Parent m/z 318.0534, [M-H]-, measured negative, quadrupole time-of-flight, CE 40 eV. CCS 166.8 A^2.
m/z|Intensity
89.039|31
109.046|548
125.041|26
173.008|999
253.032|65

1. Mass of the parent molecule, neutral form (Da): 319.0602
2. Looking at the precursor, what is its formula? C12H11F3N3O2S-
3. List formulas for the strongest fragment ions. 253.032 C10H8FN3O2S-, 173.008 C7H6FO2S-, 109.046 C7H6F-, 89.039 C7H5-
4. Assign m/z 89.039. C7H5-
5. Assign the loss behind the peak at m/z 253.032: C2H3F2
6. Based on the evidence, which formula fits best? C12H12F3N3O2S
7. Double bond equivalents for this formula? 7
8. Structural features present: aniline nitrogen, sulfonamide, benzene ring, pyrazole, aryl fluoride
9. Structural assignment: Cc1ccc(S(=O)(=O)Nc2cnn(CC(F)F)c2)cc1F
